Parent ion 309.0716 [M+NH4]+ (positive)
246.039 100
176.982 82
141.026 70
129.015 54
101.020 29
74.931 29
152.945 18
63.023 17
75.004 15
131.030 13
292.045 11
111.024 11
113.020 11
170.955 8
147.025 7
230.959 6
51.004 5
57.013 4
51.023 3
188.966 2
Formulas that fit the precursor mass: C11H11F2NO4S (+0.3 ppm), C9H6ClN9O (-2.1 ppm), C14H10FNO3S (+4.2 ppm), C12H7F2N5S (-4.3 ppm), C10H10FNO8 (-4.4 ppm); 27 CHNOPSFCl formulas within 5 ppm. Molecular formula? C11H11F2NO4S. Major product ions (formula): 292.045 C11H12F2NO4S+; 246.039 C10H10F2NO2S+; 176.982 C6H3F2O2S+; 113.020 C6H3F2+; 63.023 C5H3+. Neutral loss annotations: H3N (ammonia from the adduct) to 292.045. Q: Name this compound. (2R)-1-(2,6-difluorobenzenesulfonyl)pyrrolidine-2-carboxylic acid. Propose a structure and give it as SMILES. O=C(O)C1CCCN1S(=O)(=O)c1c(F)cccc1F. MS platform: Orbitrap ID-X, MSn scans merged into one pseudo-MS2. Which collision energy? NCE 15/20/40/60 merged.
